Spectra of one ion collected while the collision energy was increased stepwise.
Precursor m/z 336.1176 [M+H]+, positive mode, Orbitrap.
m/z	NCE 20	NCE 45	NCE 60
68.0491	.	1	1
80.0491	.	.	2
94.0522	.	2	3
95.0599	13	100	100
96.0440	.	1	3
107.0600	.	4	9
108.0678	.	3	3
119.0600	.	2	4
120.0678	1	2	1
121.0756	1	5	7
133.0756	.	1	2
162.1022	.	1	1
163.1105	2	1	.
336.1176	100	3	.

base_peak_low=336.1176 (C16H19FN3O2S+); base_peak_high=95.0599 (C5H7N2+)
- Which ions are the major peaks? 95.0599 C5H7N2+
- Deduce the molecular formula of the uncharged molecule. C16H18FN3O2S
- Tentative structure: Cc1cc(S(=O)(=O)N2CCN(c3ccccn3)CC2)ccc1F
